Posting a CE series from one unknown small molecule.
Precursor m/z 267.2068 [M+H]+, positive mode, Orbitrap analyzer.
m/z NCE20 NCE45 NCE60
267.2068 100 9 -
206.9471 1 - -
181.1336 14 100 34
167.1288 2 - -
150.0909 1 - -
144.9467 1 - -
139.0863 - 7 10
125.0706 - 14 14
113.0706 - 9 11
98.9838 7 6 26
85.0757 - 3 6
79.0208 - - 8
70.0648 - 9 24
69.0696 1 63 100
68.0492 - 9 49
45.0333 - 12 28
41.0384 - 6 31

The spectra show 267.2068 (C15H27N2O2+) as the strongest signal at low energy, with 69.0696 (C5H9+) taking its place at high energy.
{"fragments": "181.1336 C10H17N2O+; 139.0863 C7H11N2O+; 125.0706 C6H9N2O+; 113.0706 C5H9N2O+; 70.0648 C4H8N+; 69.0696 C5H9+; 68.0492 C4H6N+; 45.0333 C2H5O+", "formula": "C15H26N2O2", "smiles": "CC(C)C1COC(C(C)(C)C2=NC(C(C)C)CO2)=N1"}
